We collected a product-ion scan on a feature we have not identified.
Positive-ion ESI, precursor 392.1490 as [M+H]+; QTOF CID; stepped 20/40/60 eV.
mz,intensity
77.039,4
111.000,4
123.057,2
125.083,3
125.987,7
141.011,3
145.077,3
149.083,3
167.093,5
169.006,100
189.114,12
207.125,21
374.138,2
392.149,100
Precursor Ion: C18H23ClN5O3+
Fragments: 207.125 C10H15N4O+; 189.114 C10H13N4+; 169.006 C8H6ClO2+; 167.093 C7H11N4O+; 111.000 C6H4Cl+; 77.039 C6H5+
Diagnostic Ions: 77.039 = phenyl
Formula: C18H22ClN5O3
Rdbe: 10
Smiles: CNc1cc(N2CC(O)CC2CNC(=O)c2ccc(OC)cc2Cl)ncn1
